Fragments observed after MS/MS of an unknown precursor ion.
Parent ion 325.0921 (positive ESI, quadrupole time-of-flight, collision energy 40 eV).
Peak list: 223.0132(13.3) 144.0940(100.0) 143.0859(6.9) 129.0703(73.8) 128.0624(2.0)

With [M+H]+ as the ion type, we get M = 325.0921 - 1.0073 = 324.0848.
Allowing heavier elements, C15H21BrN2O fits at +3.4 ppm (RDBE 6).
Taking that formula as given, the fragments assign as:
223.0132 C11H12Br+, loss of C4H10N2O
144.0940 C11H12+, loss of C4H10BrN2O
143.0859 C11H11+, loss of C4H11BrN2O
129.0703 C10H9+, loss of C5H13BrN2O
This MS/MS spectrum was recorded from CN(C)CC(=O)NC1CCCCc2cc(Br)ccc21, which has the formula C15H21BrN2O.
